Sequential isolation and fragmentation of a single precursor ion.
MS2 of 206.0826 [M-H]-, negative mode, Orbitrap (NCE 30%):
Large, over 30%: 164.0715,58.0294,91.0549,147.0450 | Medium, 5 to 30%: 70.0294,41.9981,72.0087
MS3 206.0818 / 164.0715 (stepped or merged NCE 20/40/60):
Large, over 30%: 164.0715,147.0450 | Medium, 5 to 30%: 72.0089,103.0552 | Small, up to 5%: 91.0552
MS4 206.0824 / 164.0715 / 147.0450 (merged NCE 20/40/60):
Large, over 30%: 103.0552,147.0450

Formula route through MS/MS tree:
C11H12NO3-, minus C2H2O gives C9H10NO2-, minus H3N gives C9H7O2-
1. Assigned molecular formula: C11H13NO3
2. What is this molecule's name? N-Acetyl-L-phenylalanine
3. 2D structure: CC(=O)NC(Cc1ccccc1)C(=O)O
4. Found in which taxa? Caenorhabditis elegans
